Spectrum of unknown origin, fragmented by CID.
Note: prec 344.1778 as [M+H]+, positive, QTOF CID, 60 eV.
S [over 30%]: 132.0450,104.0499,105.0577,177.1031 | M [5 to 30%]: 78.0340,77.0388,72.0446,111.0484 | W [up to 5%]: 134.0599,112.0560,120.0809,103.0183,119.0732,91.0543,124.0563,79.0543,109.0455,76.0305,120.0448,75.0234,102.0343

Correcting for [M+H]+, the parent compound comes out at 344.1778 - 1.0073 = 343.1705 Da.
Formula: C19H22FN3O2, +2.7 ppm, RDBE 10 (one of 44 candidates at 10 ppm).
The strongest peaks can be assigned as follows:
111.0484 C6H6FN+, loss of C13H17N2O2
105.0577 C7H7N+, loss of C12H16FN2O2
104.0499 C7H6N+, loss of C12H17FN2O2
77.0388 C6H5+, loss of C13H18FN3O2; phenyl
72.0446 C3H6NO+, loss of C16H17FN2O
Which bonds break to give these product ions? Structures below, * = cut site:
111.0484 *N(*)c1ccc(F)cc1
105.0577 *CNc1ccc(*)cc1
104.0499 *CNc1ccc(*)cc1
72.0446 *C(=O)N(C)C
Everything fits 4-({[ethyl(4-fluorophenyl)carbamoyl]methyl}amino)-N,N-dimethylbenzamide, C19H22FN3O2, SMILES CCN(C(=O)CNc1ccc(C(=O)N(C)C)cc1)c1ccc(F)cc1.
